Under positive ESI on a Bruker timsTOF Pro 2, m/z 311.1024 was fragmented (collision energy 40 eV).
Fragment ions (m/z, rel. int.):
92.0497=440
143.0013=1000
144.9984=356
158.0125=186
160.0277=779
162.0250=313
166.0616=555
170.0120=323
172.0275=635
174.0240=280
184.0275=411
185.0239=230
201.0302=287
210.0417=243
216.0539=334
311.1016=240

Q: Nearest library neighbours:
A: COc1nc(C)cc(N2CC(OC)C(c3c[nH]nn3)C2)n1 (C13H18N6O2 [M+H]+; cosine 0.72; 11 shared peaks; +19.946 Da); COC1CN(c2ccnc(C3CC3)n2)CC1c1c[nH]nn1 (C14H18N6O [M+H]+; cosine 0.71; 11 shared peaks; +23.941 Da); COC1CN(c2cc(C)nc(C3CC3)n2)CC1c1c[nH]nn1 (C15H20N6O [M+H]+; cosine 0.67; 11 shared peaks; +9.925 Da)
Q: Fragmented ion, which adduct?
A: [M+H]+
Q: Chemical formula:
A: C12H15ClN6O2
Q: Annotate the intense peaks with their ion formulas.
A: 172.0275 C6H7ClN3O+; 160.0277 C5H7ClN3O+; 143.0013 C5H4ClN2O+
Q: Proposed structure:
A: COc1ncc(Cl)c(N2CC(OC)C(c3c[nH]nn3)C2)n1
